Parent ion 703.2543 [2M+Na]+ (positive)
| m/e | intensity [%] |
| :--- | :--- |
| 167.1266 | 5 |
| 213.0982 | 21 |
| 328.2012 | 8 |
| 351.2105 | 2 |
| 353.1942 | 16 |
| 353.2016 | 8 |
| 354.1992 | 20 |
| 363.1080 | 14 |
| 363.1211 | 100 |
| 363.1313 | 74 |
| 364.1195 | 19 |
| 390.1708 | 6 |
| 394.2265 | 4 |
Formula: C18H17FN4O2
Smiles: Cn1cnc2cc(C(=O)N3CCC(Oc4ccc(F)cc4)C3)cnc21
Instrument: Bruker timsTOF Pro 2
Collision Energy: 20/40/60 eV combined
Ccs: 264.2
